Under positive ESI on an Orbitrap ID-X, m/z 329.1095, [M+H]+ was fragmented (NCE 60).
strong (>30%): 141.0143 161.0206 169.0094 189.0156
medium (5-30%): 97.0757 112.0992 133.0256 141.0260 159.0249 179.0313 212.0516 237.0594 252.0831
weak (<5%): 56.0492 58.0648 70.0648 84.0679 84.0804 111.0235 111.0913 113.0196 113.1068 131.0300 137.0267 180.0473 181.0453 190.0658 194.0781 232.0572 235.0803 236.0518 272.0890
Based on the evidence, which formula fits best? C15H15F3N2O3
Structure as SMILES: O=C(c1cc(O)ccc1C(F)(F)F)N1CCN(C2CC2)C(=O)C1
